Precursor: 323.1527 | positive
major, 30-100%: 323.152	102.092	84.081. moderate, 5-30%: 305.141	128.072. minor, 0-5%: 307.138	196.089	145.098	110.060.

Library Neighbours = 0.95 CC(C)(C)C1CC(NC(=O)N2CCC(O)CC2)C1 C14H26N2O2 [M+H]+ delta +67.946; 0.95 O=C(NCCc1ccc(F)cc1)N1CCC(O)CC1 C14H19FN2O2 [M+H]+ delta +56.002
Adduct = [M+H]+
Neutral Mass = 322.1448
Formula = C17H23ClN2O2
Precursor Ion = C17H24ClN2O2+
Fragments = 305.141 C17H22ClN2O+, 128.072 C6H10NO2+, 102.092 C5H12NO+, 84.081 C5H10N+
Rdbe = 7
Smiles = O=C(NC1CCC(c2cccc(Cl)c2)C1)N1CCC(O)CC1
Name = N-[3-(3-chlorophenyl)cyclopentyl]-4-hydroxypiperidine-1-carboxamide
Instrument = Bruker timsTOF Pro 2
Collision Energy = 20 eV
Ccs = 172.7
